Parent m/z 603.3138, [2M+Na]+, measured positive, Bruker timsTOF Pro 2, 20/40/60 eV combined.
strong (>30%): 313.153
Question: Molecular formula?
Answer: C16H22N2O3
Question: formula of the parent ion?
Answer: C32H44N4NaO6+
Question: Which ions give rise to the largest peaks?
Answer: 313.153 C16H22N2NaO3+
